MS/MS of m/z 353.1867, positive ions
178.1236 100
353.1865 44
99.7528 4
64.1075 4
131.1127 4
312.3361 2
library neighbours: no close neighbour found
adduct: [M+H]+
neutral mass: 352.1787
candidate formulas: C21H24N2O3 (+2.1 ppm), C19H26F2N2S (+2.7 ppm), C11H22F2N8O3 (+3.2 ppm), C14H29N2O6P (+8.8 ppm), C19H23F3N2O (+9.0 ppm); 47 CHNOPSFCl formulas within 10 ppm
formula: C21H24N2O3
fragments: 178.1236 C11H16NO+
smiles: COc1ccc(C2CCCN2C(=O)CNC(=O)Cc2ccccc2)cc1
instrument: Bruker timsTOF Pro 2
collision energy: 20 eV
ccs: 261.9
